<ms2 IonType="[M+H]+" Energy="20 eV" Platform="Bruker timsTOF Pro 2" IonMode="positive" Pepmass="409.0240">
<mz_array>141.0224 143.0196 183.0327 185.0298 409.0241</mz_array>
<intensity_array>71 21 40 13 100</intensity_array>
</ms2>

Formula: C15H12ClF3N2O4S
Smiles: CC(=O)Nc1ccc(NS(=O)(=O)c2ccc(OC(F)(F)F)cc2)cc1Cl
